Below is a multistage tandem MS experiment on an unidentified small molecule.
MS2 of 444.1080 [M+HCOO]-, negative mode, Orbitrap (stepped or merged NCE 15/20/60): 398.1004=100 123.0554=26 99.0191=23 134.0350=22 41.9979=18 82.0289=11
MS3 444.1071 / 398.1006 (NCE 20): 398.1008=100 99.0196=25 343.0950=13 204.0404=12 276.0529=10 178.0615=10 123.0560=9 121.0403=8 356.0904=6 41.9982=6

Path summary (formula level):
C20H19ClN5O5-, minus CH2O2 gives C19H17ClN5O3-
1. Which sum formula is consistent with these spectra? C19H18ClN5O3
2. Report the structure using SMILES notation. Cc1nn(CC(=O)NCCc2c[nH]c3ccc(Cl)cc23)c(=O)c2noc(C)c12
3. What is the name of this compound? N-[2-(5-CHLORO-1H-INDOL-3-YL)ETHYL]-2-{3,4-DIMETHYL-7-OXO-6H,7H-[1,2]OXAZOLO[3,4-D]PYRIDAZIN-6-YL}ACETAMIDE
